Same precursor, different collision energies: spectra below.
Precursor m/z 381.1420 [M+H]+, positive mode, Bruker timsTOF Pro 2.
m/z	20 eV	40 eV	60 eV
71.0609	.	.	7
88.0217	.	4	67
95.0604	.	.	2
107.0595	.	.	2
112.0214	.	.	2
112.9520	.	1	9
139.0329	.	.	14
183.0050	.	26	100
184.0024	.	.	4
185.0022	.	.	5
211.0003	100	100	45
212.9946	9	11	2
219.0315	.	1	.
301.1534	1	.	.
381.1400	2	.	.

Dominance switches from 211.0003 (C8H7N2OS2+) to 183.0050 (C7H7N2S2+) across the collision energy range.
{"fragments": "211.0003 C8H7N2OS2+, 183.0050 C7H7N2S2+", "formula": "C17H24N4O2S2", "smiles": "C(C)(C)(C)C1NC(=O)CCC1NC(=O)c1cc2sc(N(C)C)nc2s1", "name": "N-[(2S,3R)-2-tert-butyl-6-oxopiperidin-3-yl]-2-(dimethylamino)thieno[2,3-d][1,3]thiazole-5-carboxamide"}
